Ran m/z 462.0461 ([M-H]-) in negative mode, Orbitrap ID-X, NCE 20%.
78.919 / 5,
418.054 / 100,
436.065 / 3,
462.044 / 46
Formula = C23H18BrN3O3
Precursor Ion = C23H17BrN3O3-
Fragments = 418.054 C22H17BrN3O-; 78.919 Br-
Neutral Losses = CO2 (carbon dioxide) to 418.054
Smiles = C(C#N)(=Cc1cc(C)n(-c2ccc(C(=O)O)cc2)c1C)C(=O)Nc1cccc(Br)c1
